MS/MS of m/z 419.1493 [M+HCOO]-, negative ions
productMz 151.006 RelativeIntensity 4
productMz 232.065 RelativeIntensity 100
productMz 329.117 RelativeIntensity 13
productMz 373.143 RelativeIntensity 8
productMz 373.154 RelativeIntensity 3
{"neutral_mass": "374.1510", "formula": "C19H23ClN4O2", "name": "2-chloro-5-[(4,6-dimethylpyrimidin-2-yl)amino]-N-[2-(3-hydroxycyclobutyl)ethyl]benzamide", "smiles": "Cc1cc(C)nc(Nc2ccc(Cl)c(C(=O)NCCC3CC(O)C3)c2)n1", "instrument": "Bruker timsTOF Pro 2", "collision_energy": "40 eV", "ccs": "206.6"}
